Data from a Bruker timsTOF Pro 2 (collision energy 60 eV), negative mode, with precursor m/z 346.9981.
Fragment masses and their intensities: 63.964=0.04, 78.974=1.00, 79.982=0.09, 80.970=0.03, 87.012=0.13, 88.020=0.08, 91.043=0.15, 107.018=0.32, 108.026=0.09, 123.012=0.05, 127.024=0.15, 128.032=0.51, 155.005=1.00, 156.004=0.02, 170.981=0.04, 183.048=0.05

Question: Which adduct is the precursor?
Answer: [M-H]-
Question: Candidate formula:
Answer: C12H10F2N2O4S2
Question: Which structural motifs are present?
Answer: aniline nitrogen, sulfonamide, benzene ring, aryl fluoride
Question: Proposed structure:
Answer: NS(=O)(=O)c1cccc(S(=O)(=O)Nc2ccc(F)cc2F)c1
